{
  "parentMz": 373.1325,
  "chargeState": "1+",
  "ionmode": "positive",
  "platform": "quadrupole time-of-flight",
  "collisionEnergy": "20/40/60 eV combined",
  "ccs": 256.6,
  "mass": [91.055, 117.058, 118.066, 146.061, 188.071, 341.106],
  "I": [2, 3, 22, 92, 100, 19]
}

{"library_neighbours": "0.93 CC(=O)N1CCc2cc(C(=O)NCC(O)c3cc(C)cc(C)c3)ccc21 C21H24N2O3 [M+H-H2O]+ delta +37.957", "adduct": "[M+H]+", "neutral_mass": "372.1241", "candidate_formulas": "C13H20F4N4O2S (+2.5 ppm), C20H21ClN2O3 (+3.1 ppm), C16H19F3N4OS (+5.5 ppm), C14H26Cl2N2O5 (+9.0 ppm); 112 CHNOPSFCl formulas within 10 ppm", "formula": "C20H21ClN2O3", "fragments": "341.106 C19H18ClN2O2+; 188.071 C11H10NO2+; 146.061 C9H8NO+; 118.066 C8H8N+; 117.058 C8H7N+", "rdbe": "11", "groups": "amide; methoxy; benzene ring; aryl chloride", "smiles": "COC(CNC(=O)c1ccc2c(c1)CCN2C(C)=O)c1ccc(Cl)cc1"}
